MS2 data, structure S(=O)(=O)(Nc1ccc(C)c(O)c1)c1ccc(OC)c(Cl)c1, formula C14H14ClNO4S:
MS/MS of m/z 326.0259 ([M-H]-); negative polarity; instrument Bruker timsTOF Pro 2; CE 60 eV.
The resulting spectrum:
92.0138   5
97.9924   5
106.0412   4
119.0372   3
120.0458   5
122.0618   16
125.9882   100
126.9958   34
141.9825   23
143.0503   15
164.0027   18
168.0449   13
181.0531   4
182.0607   21
190.9582   7
191.9983   16
196.0396   10
209.0480   4
210.0551   26
